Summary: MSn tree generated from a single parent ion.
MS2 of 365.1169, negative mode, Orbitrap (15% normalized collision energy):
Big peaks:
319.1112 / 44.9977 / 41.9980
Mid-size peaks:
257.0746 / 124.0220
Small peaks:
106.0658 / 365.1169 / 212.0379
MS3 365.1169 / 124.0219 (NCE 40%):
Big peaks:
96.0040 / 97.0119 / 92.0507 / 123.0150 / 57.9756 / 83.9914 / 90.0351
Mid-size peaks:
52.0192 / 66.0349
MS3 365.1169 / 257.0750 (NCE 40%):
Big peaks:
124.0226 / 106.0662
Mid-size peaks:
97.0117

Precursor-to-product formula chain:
C17H21N2O5S-, minus C11H15NO5 gives C6H6NS-
C17H21N2O5S-, minus C3H8O4 gives C14H13N2OS-
1. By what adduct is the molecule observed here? [M+HCOO]-
2. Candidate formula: C16H20N2O3S
3. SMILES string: Cc1ccccc1NC(=O)NCC(OCCO)c1cccs1
